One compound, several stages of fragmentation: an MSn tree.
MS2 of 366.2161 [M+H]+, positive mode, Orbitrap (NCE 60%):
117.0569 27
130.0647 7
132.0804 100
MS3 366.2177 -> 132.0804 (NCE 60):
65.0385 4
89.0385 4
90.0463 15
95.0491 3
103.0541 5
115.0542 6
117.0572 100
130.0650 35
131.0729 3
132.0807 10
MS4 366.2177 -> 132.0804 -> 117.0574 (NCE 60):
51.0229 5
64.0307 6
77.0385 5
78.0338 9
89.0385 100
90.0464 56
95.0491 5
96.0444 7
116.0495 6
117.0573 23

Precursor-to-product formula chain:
C22H28N3O2+ -(C13H18N2O2)-> C9H10N+ -(CH3)-> C8H7N+
- Which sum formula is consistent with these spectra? C22H27N3O2
- Best-matching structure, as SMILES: c1cnc2c(c1)CCCC2N(CC(C)C)C(=O)c1cc(C2CC2)[nH]c(=O)c1
